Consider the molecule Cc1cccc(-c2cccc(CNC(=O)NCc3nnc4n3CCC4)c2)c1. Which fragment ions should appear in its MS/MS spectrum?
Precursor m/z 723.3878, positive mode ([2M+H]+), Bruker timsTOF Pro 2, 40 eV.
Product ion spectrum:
m/z,Relative,ion
122.072,2,C6H8N3+
139.098,37,C6H11N4+
165.078,11,C7H9N4O+
362.199,100,C21H24N5O+
Ion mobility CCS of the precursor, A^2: 254.0
